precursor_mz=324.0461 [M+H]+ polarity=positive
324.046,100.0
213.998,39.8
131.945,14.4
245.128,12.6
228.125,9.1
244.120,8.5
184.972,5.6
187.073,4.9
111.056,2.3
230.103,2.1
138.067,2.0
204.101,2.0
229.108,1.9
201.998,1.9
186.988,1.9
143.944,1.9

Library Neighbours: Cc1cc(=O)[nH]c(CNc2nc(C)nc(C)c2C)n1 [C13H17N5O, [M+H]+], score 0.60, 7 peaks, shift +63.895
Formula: C12H14BrN5O
Precursor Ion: C12H15BrN5O+
Fragments: 245.128 C12H15N5O+; 228.125 C12H14N5+; 213.998 C7H9BrN3+
Neutral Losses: Br (a bromine radical) to 245.128
Smiles: Cc1cc(=O)[nH]c(CNc2nc(C)nc(C)c2Br)n1
Instrument: Bruker timsTOF Pro 2
Collision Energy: 20/40/60 eV combined
Ccs: 165.5
